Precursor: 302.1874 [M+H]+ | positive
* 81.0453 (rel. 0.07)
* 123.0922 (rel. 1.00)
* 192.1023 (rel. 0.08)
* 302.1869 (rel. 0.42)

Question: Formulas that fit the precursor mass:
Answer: C12H26F3N3S (+0.6 ppm), C16H28ClNO2 (-2.4 ppm), C17H23N3O2 (+3.6 ppm), C12H24ClN7 (+6.5 ppm), C12H23F4N3O (+8.0 ppm); 17 CHNOPSFCl formulas within 10 ppm
Question: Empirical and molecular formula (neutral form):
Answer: C17H23N3O2
Question: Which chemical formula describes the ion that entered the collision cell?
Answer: C17H24N3O2+
Question: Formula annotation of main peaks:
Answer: 192.1023 C11H14NO2+; 123.0922 C7H11N2+; 81.0453 C4H5N2+
Question: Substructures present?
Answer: tertiary amine; benzene ring; imidazole
Question: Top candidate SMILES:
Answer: CC(C)n1ccnc1CN(C)CC1COc2ccccc2O1
Question: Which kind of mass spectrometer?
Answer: Bruker timsTOF Pro 2
Question: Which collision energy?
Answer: 20 eV
Question: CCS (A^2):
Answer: 167.1
